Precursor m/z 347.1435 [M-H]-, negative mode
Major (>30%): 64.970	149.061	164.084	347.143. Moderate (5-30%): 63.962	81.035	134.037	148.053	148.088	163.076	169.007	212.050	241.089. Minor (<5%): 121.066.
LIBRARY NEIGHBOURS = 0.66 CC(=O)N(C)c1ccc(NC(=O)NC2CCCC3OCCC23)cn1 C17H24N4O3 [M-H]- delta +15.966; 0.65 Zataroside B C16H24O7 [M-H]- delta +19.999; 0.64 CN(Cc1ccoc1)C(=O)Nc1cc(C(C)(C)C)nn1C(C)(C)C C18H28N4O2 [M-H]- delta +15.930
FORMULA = C18H24N2O3S
PRECURSOR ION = C18H23N2O3S-
GROUPS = sulfonamide, benzene ring, pyridine
SMILES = c1cc(CNS(=O)(=O)c2cc(C(C)C)c(OCC)cc2C)ccn1
INSTRUMENT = Orbitrap ID-X, MSn scans merged into one pseudo-MS2
COLLISION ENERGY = merged NCE 20/40/45/60
